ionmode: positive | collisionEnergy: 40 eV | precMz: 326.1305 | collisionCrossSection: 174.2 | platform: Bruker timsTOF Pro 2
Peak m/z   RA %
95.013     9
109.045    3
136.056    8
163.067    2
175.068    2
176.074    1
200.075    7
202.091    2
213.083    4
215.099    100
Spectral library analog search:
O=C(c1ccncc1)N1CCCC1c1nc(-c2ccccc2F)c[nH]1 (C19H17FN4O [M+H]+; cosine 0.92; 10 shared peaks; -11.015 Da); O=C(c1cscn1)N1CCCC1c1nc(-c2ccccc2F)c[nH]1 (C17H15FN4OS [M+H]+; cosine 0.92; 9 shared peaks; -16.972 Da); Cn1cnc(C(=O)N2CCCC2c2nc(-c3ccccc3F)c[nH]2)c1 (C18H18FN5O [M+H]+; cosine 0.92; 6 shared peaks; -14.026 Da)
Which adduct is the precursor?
[M+H]+
Neutral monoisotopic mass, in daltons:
325.1227
Proposed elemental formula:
C18H16FN3O2
Top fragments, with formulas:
215.099 C13H12FN2+, 213.083 C13H10FN2+, 200.075 C12H9FN2+, 95.013 C5H3O2+
Is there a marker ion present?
109.045 = fluorobenzyl
Functional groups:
amide, benzene ring, pyrrolidine, furan, imidazole, aryl fluoride
Name:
4-(2-fluorophenyl)-2-[1-(furan-2-carbonyl)pyrrolidin-2-yl]-1H-imidazole
What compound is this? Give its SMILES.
O=C(c1ccco1)N1CCCC1c1nc(-c2ccccc2F)c[nH]1
